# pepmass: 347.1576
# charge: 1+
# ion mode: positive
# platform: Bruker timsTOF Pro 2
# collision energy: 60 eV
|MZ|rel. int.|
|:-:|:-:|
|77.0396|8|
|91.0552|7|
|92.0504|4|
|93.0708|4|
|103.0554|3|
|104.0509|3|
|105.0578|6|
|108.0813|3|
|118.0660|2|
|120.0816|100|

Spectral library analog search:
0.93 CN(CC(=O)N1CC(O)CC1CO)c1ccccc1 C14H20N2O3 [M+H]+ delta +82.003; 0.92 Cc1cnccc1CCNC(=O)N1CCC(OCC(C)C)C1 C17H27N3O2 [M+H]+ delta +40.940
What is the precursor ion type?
[M+H]+
What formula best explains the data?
C19H20F2N2O2
So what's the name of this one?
rac-(2R,3R)-2-(difluoromethyl)-N-[(4,6-dimethylpyridin-3-yl)methyl]-3,4-dihydro-2H-1-benzopyran-3-carboxamide
2D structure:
c1cccc2c1CC(C(=O)NCc1cnc(C)cc1C)C(C(F)F)O2
